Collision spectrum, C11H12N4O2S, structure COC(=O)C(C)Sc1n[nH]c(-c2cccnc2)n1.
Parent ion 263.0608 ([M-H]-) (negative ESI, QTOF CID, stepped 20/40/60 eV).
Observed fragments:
Dominant (> 30 %): m/z 148.010	176.016	177.024 [C7H5N4S-]	203.040 [C9H7N4S-]	231.035 [C10H7N4OS-]
Intermediate (5–30 %): m/z 120.998	145.051 [C7H5N4-]	263.061 [C11H11N4O2S-]
Collision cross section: 160.1
